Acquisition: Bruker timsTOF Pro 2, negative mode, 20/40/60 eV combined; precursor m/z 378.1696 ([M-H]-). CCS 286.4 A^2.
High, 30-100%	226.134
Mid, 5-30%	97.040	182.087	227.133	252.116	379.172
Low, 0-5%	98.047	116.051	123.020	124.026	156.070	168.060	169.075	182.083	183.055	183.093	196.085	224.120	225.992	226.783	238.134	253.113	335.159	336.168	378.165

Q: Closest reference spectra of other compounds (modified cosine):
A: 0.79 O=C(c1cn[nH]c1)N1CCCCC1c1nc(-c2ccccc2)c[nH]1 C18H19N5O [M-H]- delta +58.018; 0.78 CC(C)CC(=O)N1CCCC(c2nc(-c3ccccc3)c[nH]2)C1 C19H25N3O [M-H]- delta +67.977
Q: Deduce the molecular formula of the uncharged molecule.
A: C19H21N7O2
Q: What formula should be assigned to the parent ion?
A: C19H20N7O2-
Q: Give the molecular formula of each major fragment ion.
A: 252.116 C15H14N3O-, 226.134 C14H16N3-, 182.087 C12H10N2-
Q: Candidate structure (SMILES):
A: NC(=O)Cn1cc(C(=O)N2CCCCC2c2nc(-c3ccccc3)c[nH]2)nn1
